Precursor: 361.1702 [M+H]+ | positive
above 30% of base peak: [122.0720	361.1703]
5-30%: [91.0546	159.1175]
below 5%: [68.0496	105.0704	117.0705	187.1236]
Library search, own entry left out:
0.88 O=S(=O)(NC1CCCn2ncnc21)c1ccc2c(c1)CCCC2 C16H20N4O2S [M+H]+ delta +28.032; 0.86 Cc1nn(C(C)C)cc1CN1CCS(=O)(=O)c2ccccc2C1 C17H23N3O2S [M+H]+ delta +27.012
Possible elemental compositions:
C18H24N4O2S (+2.6 ppm), C17H26ClFN2O3 (+3.7 ppm), C9H23F2N8O3P (+8.5 ppm); 72 CHNOPSFCl formulas within 10 ppm
Chemical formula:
C18H24N4O2S
Fragment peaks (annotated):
159.1175 C12H15+, 122.0720 C6H8N3+, 117.0705 C9H9+, 91.0546 C7H7+
Any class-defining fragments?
91.0546 = benzyl/tropylium
Assigned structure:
O=S(=O)(NC1CCCn2ncnc21)c1ccc(C2CCCCC2)cc1
Instrument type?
Bruker timsTOF Pro 2
Collision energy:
stepped 20/40/60 eV
CCS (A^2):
193.1
